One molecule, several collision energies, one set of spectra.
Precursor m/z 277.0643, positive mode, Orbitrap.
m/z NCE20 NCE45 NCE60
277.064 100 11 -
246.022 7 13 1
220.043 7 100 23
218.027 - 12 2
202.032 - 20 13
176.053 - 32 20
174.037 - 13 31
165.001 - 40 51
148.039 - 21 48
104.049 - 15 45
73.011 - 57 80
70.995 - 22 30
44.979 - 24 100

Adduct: [M+H]+
Fragments: 246.022 C12H8NO3S+, 220.043 C11H10NO2S+, 218.027 C11H8NO2S+, 202.032 C11H8NOS+, 176.053 C10H10NS+, 174.037 C10H8NS+
Formula: C13H12N2O3S
Smiles: O=C(O)c1cccc(-c2nc(C)c(C(=O)NC)s2)c1
